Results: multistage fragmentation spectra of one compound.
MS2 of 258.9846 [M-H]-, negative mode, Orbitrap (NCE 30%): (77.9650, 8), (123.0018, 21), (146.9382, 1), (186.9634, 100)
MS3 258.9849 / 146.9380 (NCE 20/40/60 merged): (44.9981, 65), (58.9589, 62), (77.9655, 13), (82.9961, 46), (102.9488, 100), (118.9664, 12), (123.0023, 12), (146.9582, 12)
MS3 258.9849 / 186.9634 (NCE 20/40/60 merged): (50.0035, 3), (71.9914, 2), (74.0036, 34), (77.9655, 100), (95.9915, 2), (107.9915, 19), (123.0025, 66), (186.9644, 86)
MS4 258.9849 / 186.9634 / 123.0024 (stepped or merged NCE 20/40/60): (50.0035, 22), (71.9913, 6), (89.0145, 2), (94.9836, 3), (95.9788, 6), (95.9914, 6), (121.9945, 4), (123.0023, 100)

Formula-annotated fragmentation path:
C8H7N2O4S2-, minus C3H4O2 gives C5H3N2O2S2-
Formula: C8H8N2O4S2
Smiles: N#Cc1sccc1S(=O)(=O)NCCC(=O)O
